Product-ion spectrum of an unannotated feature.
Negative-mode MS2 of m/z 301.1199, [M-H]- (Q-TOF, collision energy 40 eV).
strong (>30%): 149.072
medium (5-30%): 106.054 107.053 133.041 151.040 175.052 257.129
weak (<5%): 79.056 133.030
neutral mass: 302.1267
precursor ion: C16H17N2O4-
fragments: 257.129 C15H17N2O2-, 175.052 C9H7N2O2-, 149.072 C8H9N2O-, 133.041 C7H5N2O-, 106.054 C6H6N2-
neutral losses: CO2 (carbon dioxide) to 257.129
formula: C16H18N2O4
rdbe: 9
groups: carboxylic acid, amide, benzene ring
smiles: CC(=O)Nc1ccc(NC(=O)C2CC=CCC2C(=O)O)cc1
